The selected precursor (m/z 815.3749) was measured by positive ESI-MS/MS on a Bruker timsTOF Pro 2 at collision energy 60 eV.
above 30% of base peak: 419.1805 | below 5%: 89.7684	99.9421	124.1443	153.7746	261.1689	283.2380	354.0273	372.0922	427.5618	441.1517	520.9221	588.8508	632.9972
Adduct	[2M+Na]+
Neutral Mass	396.1910
Formula	C20H24N6O3
Smiles	COc1cccc(NC2CCN(C(=O)Cn3cnc4c(cnn4C)c3=O)CC2)c1
